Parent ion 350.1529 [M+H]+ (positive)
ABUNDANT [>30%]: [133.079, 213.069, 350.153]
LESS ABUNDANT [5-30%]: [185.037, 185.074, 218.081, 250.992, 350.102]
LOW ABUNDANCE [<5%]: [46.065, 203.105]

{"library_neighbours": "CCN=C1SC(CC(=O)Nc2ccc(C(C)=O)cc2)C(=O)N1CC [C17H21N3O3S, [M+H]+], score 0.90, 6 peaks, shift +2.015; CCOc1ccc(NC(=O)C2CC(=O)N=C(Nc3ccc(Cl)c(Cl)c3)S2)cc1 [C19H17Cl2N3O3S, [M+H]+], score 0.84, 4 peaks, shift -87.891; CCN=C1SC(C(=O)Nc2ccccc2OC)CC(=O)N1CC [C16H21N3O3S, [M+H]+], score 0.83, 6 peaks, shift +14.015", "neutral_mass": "349.1460", "candidate_formulas": "C15H25FNO5P (+0.5 ppm), C17H23N3O3S (-1.1 ppm), C13H27F3NO2PS (+1.2 ppm), C25H19NO (-3.0 ppm); 31 CHNOPSFCl formulas within 5 ppm", "formula": "C17H23N3O3S", "fragments": "218.081 C12H12NO3+; 213.069 C9H13N2O2S+; 185.074 C8H13N2OS+; 185.037 C7H9N2O2S+; 133.079 C5H13N2S+", "groups": "amide, lactam, thioether, benzene ring", "smiles": "CCN=C1SC(C(=O)Nc2cccc(OCC)c2)CC(=O)N1CC", "instrument": "Orbitrap ID-X", "collision_energy": "NCE 20%"}
